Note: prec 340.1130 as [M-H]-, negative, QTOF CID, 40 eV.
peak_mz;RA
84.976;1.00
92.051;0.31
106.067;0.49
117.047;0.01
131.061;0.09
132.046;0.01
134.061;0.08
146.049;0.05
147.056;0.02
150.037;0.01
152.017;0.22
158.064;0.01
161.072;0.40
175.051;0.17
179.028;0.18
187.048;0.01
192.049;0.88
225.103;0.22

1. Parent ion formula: C18H18N3O2S-
2. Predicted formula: C18H19N3O2S
3. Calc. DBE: 11
4. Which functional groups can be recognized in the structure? amide, thioether, benzene ring, pyridine
5. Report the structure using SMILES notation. Cc1cccc(NC(=O)C2CSCN2C(=O)c2ccc(C)nc2)c1
